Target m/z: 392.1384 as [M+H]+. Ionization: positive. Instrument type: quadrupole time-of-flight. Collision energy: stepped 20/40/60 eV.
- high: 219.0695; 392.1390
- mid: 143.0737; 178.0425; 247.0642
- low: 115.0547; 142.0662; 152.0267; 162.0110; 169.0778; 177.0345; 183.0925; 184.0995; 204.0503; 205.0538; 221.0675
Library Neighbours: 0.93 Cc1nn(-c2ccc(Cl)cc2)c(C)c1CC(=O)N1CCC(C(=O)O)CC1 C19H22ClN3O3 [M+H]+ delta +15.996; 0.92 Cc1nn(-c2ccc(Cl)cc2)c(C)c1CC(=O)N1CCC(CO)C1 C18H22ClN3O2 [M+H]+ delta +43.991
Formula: C19H22ClN3O4
Fragments: 247.0642 C13H12ClN2O+, 219.0695 C12H12ClN2+, 183.0925 C12H11N2+
Groups: carboxylic acid; amide; benzene ring; morpholine; pyrazole; aryl chloride
Smiles: Cc1nn(-c2ccc(Cl)cc2)c(C)c1CC(=O)N1CCOC(CC(=O)O)C1
Name: 2-(4-{2-[1-(4-chlorophenyl)-3,5-dimethyl-1H-pyrazol-4-yl]acetyl}morpholin-2-yl)acetic acid
